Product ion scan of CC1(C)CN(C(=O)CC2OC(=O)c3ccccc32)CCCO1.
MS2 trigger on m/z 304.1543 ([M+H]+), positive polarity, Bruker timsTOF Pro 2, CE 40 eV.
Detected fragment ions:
175.040 | 0.02 = C10H7O3+; 133.029 | 1.00 = C8H5O2+; 131.050 | 0.11 = C9H7O+;
130.124 | 0.17 = C7H16NO+; 128.108 | 0.02 = C7H14NO+; 112.113 | 0.09 = C7H14N+;
112.076 | 0.05 = C6H10NO+; 110.097 | 0.02 = C7H12N+; 110.060 | 0.02 = C6H8NO+;
105.034 | 0.06 = C7H5O+; 103.055 | 0.02 = C8H7+; 86.097 | 0.09 = C5H12N+;
84.081 | 0.15 = C5H10N+; 77.039 | 0.02 = C6H5+
Collision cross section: 171.2
